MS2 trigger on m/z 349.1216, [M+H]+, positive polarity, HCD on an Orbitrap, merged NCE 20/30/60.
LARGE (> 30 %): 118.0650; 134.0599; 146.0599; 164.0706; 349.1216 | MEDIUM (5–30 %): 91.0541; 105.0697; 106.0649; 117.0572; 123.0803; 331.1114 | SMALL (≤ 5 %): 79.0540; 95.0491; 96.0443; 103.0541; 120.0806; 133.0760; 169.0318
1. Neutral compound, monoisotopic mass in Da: 348.1144
2. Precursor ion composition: C17H21N2O4S+
3. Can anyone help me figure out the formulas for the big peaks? 331.1114 C17H19N2O3S+; 164.0706 C9H10NO2+; 146.0599 C9H8NO+; 134.0599 C8H8NO+; 118.0650 C8H8N+; 117.0572 C8H7N+; 106.0649 C7H8N+; 105.0697 C8H9+
4. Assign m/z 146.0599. C9H8NO+
5. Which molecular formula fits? C17H20N2O4S
6. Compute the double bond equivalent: 9
7. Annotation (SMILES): Cc1ccc(C)c(S(=O)(=O)NCC(Cc2ccccn2)C(=O)O)c1
